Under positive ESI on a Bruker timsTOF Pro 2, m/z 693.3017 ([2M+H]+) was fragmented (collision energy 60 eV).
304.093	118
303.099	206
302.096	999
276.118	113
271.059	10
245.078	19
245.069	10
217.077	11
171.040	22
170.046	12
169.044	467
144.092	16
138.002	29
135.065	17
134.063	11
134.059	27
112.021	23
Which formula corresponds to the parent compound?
C17H22N4O2S
Peak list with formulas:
302.096 C15H16N3O2S+, 276.118 C14H18N3OS+, 169.044 C7H9N2OS+
Q: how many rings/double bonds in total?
9
Substructures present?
amide, aniline nitrogen, benzene ring, thiazole
SMILES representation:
CCNC(=O)c1ccc(NCc2csc(CC(=O)NC)n2)c(C)c1
